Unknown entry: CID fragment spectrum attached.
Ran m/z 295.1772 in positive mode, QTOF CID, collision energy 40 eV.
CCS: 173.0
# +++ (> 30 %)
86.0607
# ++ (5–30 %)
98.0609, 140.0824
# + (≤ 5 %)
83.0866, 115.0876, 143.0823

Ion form [M+H]+; neutral M computed as 295.1772 - 1.0073 = 294.1699.
My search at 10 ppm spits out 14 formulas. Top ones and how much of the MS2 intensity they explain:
C11H23FN4O4 -1.4 ppm, 100%
C14H22N4O3 +2.5 ppm, 100%
C12H27N2O4P -3.1 ppm, 100%
C8H23N8O2P +6.0 ppm, 100%
Result: C14H22N4O3 (+2.5 ppm, RDBE 6). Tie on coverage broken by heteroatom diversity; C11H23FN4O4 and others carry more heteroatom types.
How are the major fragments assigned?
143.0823 C6H11N2O2+, loss of C8H12N2O
140.0824 C6H10N3O+, loss of C8H13NO2
115.0876 C5H11N2O+, loss of C9H12N2O2
98.0609 C5H8NO+, loss of C9H15N3O2
86.0607 C4H8NO+, loss of C10H15N3O2
Fragment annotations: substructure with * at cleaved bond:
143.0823 *CN1CCOCC1C(N)=O
98.0609 *CN1CCOCC1*
86.0607 *C1COCCN1*
Note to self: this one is NC(=O)C1COCCN1Cc1noc(C2CCCCC2)n1, C14H22N4O3.
